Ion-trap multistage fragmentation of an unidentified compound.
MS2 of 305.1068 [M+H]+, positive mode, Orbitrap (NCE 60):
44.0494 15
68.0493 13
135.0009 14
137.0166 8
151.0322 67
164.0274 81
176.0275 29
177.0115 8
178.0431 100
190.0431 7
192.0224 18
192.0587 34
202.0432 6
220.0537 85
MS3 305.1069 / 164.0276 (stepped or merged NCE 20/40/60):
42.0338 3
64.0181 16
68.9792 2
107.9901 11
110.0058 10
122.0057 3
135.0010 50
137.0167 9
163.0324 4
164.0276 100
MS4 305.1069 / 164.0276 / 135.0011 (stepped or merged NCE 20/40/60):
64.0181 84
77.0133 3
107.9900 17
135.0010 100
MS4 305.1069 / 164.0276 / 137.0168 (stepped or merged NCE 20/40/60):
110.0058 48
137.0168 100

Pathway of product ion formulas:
C14H17N4O2S+, minus C7H11NO2 gives C7H6N3S+, minus CH3N gives C6H3N2S+
C14H17N4O2S+, minus C7H11NO2 gives C7H6N3S+, minus CHN gives C6H5N2S+
Question: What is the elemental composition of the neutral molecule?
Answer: C14H16N4O2S
Question: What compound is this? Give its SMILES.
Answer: O=C(NC1CC1)C1CN(c2ncnc3sccc23)CCO1
